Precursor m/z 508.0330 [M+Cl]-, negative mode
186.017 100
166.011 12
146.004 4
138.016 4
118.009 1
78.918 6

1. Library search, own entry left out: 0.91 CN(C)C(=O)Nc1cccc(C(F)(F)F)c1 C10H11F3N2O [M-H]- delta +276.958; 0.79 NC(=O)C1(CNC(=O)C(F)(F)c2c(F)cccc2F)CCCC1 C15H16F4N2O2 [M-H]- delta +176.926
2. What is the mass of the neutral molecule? 473.0633
3. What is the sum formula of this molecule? C20H13F6N3O2S
4. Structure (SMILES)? CC(C#N)(COc1cc(C#N)ccc1C(F)(F)F)NC(=O)c1ccc(SC(F)(F)F)cc1
5. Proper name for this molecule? Monepantel
6. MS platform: Orbitrap ID-X
7. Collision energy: NCE 60
